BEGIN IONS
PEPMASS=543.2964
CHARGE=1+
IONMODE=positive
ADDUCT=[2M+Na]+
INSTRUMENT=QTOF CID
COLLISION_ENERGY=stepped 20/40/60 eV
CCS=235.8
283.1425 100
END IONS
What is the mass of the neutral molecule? 260.1525. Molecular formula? C15H20N2O2. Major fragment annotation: 283.1425 C15H20N2NaO2+.
